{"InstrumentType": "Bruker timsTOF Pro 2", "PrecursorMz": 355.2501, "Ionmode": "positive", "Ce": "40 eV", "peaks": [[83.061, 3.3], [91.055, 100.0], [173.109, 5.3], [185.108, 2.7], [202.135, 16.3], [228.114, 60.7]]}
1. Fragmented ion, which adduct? [M+H]+
2. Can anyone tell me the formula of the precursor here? C21H31N4O+
3. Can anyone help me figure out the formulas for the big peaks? 228.114 C13H14N3O+; 202.135 C12H16N3+; 173.109 C11H13N2+; 91.055 C7H7+; 83.061 C4H7N2+
4. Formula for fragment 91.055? C7H7+
5. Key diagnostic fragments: 91.055 = benzyl/tropylium
6. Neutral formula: C21H30N4O
7. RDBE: 9
8. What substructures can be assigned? urea; benzene ring; imidazole
9. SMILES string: C1(NC(=O)NCCc2nccn2Cc2ccccc2)CCC(CC)CC1
10. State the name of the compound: 3-[2-(1-benzyl-1H-imidazol-2-yl)ethyl]-1-(4-ethylcyclohexyl)urea
